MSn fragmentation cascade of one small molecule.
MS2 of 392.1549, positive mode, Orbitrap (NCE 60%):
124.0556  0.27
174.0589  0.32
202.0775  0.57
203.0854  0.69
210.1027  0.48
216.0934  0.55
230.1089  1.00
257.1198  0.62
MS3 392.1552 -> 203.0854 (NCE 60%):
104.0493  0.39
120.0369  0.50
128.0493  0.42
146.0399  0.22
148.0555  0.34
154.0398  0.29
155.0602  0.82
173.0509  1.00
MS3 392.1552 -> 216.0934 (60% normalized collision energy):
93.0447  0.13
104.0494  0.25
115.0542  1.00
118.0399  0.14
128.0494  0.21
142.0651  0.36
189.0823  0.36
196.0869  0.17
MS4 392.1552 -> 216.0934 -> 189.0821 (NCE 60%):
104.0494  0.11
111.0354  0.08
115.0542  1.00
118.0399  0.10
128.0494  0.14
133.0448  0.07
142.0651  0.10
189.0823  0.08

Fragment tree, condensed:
C18H23FN5O2S+ -(C6H12N2O2S)-> C12H11FN3+ -(CHN)-> C11H10FN2+
Which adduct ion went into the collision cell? [M+H]+
Give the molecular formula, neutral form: C18H22FN5O2S
Predicted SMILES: O=S(=O)(N1CCCC1)N1CCN(c2ncnc(-c3ccccc3)c2F)CC1
